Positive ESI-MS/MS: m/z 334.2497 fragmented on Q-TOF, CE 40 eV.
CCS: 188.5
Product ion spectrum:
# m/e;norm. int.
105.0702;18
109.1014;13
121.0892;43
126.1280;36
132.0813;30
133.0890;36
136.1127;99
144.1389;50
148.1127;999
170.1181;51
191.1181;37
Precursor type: [M+H]+. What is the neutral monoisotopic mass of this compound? 333.2416. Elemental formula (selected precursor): C19H32N3O2+. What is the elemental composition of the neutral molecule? C19H31N3O2. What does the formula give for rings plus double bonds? 6. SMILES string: CCC1(CO)CCN(C(=O)NCc2ccc(C)cc2N(C)C)CC1.
